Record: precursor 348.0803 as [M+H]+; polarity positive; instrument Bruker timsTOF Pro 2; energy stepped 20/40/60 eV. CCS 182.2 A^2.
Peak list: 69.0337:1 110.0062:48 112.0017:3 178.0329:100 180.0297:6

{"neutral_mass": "347.0728", "fragments": "178.0329 C9H8NOS+", "formula": "C19H13N3O2S", "rdbe": "15", "smiles": "c1ccc2c(c1)c(=O)c(C#N)cn2Cc1nc(-c2cccs2)oc1C"}
